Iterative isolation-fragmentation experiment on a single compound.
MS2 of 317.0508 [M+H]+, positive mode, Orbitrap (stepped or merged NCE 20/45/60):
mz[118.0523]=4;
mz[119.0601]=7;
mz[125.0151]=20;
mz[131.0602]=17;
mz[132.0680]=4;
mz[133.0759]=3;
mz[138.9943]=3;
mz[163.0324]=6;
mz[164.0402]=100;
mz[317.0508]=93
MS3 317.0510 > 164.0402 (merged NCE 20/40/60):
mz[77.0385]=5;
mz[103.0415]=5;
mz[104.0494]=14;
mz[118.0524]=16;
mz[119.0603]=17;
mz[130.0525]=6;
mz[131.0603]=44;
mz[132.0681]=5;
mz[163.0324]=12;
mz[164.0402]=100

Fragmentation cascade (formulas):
C16H14ClN2OS+ -(C8H6ClO)-> C8H8N2S+
Molecular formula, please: C16H13ClN2OS
Give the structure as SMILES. Cn1c(SCC(=O)c2ccc(Cl)cc2)nc2ccccc21
What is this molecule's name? 1-(4-chlorophenyl)-2-[(1-methyl-1H-benzimidazol-2-yl)sulfanyl]ethanone
